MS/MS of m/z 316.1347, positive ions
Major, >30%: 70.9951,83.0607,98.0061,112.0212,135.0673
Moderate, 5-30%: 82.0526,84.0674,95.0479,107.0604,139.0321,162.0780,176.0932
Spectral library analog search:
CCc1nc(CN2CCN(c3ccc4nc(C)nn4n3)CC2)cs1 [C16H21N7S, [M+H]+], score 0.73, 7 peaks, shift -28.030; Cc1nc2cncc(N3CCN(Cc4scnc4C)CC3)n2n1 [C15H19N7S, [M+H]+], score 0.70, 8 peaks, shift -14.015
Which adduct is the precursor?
[M+H]+
Which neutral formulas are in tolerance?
C14H17N7S (+2.6 ppm), C18H21NO2S (-6.0 ppm), C10H23ClFN5OS (-6.9 ppm); 43 CHNOPSFCl formulas within 10 ppm
What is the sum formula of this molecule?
C14H17N7S
Assign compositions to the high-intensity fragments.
176.0932 C8H10N5+, 162.0780 C7H8N5+, 139.0321 C6H7N2S+, 135.0673 C6H7N4+, 112.0212 C5H6NS+, 98.0061 C4H4NS+, 83.0607 C4H7N2+, 82.0526 C4H6N2+
List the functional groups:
tertiary amine, piperazine, thiazole
Assigned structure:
Cc1nnc2ccc(N3CCN(Cc4cscn4)CC3)nn12
Instrument:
Bruker timsTOF Pro 2
Which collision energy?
60 eV
Collision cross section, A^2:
178.2
